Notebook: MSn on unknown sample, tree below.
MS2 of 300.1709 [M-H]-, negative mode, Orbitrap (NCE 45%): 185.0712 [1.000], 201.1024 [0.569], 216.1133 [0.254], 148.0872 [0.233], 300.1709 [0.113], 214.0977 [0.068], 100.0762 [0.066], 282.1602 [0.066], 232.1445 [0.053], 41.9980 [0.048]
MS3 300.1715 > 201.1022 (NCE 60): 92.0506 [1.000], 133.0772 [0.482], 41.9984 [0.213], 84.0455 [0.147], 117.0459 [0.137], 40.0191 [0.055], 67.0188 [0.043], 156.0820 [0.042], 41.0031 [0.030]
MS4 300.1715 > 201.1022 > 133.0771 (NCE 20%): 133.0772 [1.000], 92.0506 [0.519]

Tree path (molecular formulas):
C17H22N3O2- -(C5H9NO)-> C12H13N2O- -(C4H4O)-> C8H9N2-
Question: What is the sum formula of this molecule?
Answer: C17H23N3O2
Question: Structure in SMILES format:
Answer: C(CCC)C(=O)NN=C(C)c1cccc(NC(=O)C2CC2)c1
